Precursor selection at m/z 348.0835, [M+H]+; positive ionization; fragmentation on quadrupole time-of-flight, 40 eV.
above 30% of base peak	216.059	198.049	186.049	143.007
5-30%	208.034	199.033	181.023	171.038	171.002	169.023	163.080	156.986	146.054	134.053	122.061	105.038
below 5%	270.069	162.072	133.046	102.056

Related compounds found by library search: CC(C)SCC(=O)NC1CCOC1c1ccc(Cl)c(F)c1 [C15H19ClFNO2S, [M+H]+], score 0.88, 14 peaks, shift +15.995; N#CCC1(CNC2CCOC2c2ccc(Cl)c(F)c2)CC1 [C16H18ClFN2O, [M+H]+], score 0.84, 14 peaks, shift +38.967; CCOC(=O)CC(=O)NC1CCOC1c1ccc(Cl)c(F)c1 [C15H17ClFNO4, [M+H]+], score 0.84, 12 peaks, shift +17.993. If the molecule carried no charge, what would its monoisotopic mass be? 347.0758. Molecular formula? C15H19ClFNO3S. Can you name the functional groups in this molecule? amide, alcohol, thioether, benzene ring, aryl fluoride, aryl chloride. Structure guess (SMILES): CSCCC(O)C(=O)NC1CCOC1c1ccc(Cl)c(F)c1. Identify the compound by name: rac-N-[(2R,3S)-2-(4-chloro-3-fluorophenyl)oxolan-3-yl]-2-hydroxy-4-(methylsulfanyl)butanamide.
